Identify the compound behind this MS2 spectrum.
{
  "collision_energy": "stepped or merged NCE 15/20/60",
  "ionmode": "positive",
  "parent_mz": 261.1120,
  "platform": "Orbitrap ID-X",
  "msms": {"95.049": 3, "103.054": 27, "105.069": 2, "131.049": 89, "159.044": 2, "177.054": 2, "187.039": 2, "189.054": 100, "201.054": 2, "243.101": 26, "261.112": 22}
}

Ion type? [M+H]+
What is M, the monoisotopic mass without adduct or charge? 260.1049
Which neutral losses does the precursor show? H2O (water) to 243.101
Formula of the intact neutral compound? C15H16O4
Unsaturation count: 8
What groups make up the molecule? methoxy; benzene ring; epoxide
Identified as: Meranzin
What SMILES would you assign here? COc1ccc2ccc(=O)oc2c1CC1OC1(C)C
